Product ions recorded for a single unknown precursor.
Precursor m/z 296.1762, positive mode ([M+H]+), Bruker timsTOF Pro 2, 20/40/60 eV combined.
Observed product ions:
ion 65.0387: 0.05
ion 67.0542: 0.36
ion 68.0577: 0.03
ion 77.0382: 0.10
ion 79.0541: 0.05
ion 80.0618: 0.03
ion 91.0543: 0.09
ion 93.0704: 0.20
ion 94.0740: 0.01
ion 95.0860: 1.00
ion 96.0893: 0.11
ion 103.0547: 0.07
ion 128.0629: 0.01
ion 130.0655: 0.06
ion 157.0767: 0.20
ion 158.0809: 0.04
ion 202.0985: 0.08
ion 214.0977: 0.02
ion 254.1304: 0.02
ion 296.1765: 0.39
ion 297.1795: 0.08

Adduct [M+H]+ -> M = 296.1762 - 1.0073 = 295.1689 Da
16 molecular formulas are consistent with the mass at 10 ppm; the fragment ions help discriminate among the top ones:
C18H21N3O +1.6 ppm, 90%
C16H26NO2P -4.0 ppm, 81%
C11H18FN9 +6.8 ppm, 86%
Alternative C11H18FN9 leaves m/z 254.1304 unexplained; C18H21N3O annotates it as C15H16N3O+.
Fragment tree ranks C18H21N3O first (+1.6 ppm, RDBE 10).
Explained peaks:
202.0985 C11H12N3O+, loss of C7H10
157.0767 C10H9N2+, loss of C8H13NO
95.0860 C7H11+, loss of C11H11N3O
93.0704 C7H9+, loss of C11H13N3O
91.0543 C7H7+, loss of C11H15N3O
77.0382 C6H5+, loss of C12H17N3O; phenyl
67.0542 C5H7+, loss of C13H15N3O
Assigned: N-(dicyclopropylmethyl)-2-(4-phenyl-1H-pyrazol-1-yl)acetamide / C18H21N3O / C(C(=O)NC(C1CC1)C1CC1)n1cc(-c2ccccc2)cn1
